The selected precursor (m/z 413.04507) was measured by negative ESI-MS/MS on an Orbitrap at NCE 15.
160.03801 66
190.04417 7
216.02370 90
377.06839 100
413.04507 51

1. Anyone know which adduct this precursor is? [M+Cl]-
2. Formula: C17H13F3N4OS
3. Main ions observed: 377.06839 C17H12F3N4OS-; 216.02370 C10H6N3OS-; 160.03801 C7H5F3N-
4. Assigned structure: O=C(NCc1nccnc1-c1ccsc1)Nc1ccc(C(F)(F)F)cc1
